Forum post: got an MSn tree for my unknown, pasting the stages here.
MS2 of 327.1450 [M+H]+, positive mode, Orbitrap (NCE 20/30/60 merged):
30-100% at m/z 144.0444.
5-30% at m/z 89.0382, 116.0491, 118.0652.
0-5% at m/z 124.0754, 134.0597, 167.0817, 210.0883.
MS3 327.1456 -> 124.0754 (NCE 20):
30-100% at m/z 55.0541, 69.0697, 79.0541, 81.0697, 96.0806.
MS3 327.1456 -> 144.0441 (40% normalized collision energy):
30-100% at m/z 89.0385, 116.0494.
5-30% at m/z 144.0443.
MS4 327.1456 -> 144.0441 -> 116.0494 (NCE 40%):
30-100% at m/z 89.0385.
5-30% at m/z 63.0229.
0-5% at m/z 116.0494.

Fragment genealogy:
C17H19N4O3+ -(C10H9N3O2)-> C7H10NO+
C17H19N4O3+ -(C8H13N3O2)-> C9H6NO+ -(CO)-> C8H6N+
- Which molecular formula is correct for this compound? C17H18N4O3
- Canonical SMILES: O=C1NC(=O)C2(CCCCC2NC(=O)c2cc3ccccc3[nH]2)N1
